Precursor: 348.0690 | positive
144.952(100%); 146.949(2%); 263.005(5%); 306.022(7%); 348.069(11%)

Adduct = [M+H]+
Neutral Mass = 347.0608
Formula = C15H14ClN5OS
Groups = amide, benzene ring, thiophene, aryl chloride
Smiles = CC(C)n1nnnc1-c1ccccc1NC(=O)c1ccc(Cl)s1
Instrument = Bruker timsTOF Pro 2
Collision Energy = 20 eV
Ccs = 179.2
